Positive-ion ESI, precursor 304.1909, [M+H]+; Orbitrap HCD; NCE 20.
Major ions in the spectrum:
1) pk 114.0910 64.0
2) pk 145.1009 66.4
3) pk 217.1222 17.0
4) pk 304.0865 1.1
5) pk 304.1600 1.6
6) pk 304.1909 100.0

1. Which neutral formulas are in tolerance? C18H25NO3 (+0.6 ppm), C11H25N7OS (-1.7 ppm), C13H25F4NO2 (+4.9 ppm); 8 CHNOPSFCl formulas within 5 ppm
2. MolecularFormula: C18H25NO3
3. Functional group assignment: ester, tertiary amine, benzene ring, morpholine
4. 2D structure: O=C(OCCN1CCOCC1)C1(c2ccccc2)CCCC1
